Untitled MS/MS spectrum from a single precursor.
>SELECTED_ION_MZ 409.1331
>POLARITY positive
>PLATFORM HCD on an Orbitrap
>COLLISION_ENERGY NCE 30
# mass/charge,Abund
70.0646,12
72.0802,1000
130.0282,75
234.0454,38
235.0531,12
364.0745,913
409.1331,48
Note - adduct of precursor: [M+H]+
Mass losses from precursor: C2H7N (dimethylamine or ethylamine) to 364.0745
Anyone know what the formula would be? C21H20N4O3S
Best-matching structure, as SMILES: c1(C(=O)N(CCN(C)C)c2nc3cc4c(cc3s2)OCCO4)ccc(C#N)cc1
